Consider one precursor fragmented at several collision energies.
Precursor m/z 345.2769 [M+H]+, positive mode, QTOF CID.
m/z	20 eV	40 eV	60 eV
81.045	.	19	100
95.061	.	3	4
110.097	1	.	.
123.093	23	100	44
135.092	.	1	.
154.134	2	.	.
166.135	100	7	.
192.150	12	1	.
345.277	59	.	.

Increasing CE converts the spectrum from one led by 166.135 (C9H16N3+) to one led by 81.045 (C4H5N2+).
Propose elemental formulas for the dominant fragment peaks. 192.150 C11H18N3+; 166.135 C9H16N3+; 123.093 C7H11N2+; 81.045 C4H5N2+
What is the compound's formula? C19H32N6
Structure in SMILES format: CC(C)n1ccnc1CN(C)CC1CCCN(C)C1c1cnn(C)c1
